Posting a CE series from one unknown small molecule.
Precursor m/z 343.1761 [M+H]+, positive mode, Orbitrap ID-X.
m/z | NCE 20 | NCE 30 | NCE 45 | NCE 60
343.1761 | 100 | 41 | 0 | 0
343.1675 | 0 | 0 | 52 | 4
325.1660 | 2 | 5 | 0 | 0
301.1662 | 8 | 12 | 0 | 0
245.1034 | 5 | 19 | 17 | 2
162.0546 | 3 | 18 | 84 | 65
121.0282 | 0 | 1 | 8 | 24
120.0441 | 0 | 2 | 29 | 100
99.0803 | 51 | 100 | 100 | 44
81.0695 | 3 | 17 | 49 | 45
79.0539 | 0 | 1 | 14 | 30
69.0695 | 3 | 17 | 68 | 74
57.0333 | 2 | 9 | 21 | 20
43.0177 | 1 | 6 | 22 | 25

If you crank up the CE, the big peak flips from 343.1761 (C18H23N4O3+) to 120.0441 (C7H6NO+).
{"fragments": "301.1662 C16H21N4O2+, 245.1034 C12H13N4O2+, 162.0546 C9H8NO2+, 120.0441 C7H6NO+, 99.0803 C6H11O+, 81.0695 C6H9+, 79.0539 C6H7+, 69.0695 C5H9+", "formula": "C18H22N4O3", "smiles": "CC(=O)Nc1ccc(C(=O)Nc2cnn(CC3CCOCC3)c2)cc1"}
